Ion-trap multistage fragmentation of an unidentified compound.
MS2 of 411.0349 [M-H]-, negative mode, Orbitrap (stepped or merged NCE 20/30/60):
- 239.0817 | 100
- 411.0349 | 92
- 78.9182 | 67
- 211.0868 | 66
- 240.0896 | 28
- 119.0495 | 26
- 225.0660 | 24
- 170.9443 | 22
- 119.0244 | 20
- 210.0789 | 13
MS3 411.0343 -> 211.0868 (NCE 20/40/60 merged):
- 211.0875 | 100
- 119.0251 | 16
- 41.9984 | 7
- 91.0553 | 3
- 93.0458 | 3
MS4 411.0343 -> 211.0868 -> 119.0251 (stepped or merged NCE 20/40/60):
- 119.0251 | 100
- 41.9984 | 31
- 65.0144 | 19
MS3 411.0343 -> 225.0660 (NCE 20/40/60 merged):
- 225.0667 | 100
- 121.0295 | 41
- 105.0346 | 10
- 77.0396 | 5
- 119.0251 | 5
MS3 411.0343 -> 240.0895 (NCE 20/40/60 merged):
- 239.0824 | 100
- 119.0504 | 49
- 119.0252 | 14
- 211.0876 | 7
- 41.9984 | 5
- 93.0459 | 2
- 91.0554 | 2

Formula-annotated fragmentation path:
C20H16BrN2O3- -(C7H5BrO2)-> C13H11N2O- -(C7H8)-> C6H3N2O-
C20H16BrN2O3- -(C7H7BrO)-> C13H9N2O2-
C20H16BrN2O3- -(C6H4BrO)-> C14H12N2O2-
Anyone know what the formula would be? C20H17BrN2O3
Output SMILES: COc1ccc(C(=O)Nc2cccnc2)cc1COc1ccccc1Br
